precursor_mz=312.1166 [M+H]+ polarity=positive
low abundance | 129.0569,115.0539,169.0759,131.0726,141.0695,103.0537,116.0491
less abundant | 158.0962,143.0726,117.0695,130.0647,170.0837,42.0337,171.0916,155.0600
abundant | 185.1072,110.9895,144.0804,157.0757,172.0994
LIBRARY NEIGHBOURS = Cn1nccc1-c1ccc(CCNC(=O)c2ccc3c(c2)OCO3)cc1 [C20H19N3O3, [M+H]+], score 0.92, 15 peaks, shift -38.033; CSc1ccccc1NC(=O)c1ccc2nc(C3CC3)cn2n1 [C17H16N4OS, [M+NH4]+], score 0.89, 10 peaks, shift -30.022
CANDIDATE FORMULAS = C17H17N3OS (+0.3 ppm), C9H19ClFN7S (-0.6 ppm), C13H20ClF2NO3 (-2.1 ppm), C9H21N5O3S2 (+2.4 ppm), C14H15F2N3O3 (+3.8 ppm); 17 CHNOPSFCl formulas within 5 ppm
FORMULA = C17H17N3OS
FRAGMENTS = 185.1072 C12H13N2+; 172.0994 C11H12N2+; 171.0916 C11H11N2+; 170.0837 C11H10N2+; 157.0757 C10H9N2+; 130.0647 C9H8N+; 110.9895 C5H3OS+; 42.0337 C2H4N+
GROUPS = amide, benzene ring, thiophene, pyrazole
SMILES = c1cc(-c2ccc(CCNC(=O)c3ccsc3)cc2)n(C)n1
INSTRUMENT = Orbitrap ID-X
COLLISION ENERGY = 60% (normalized)
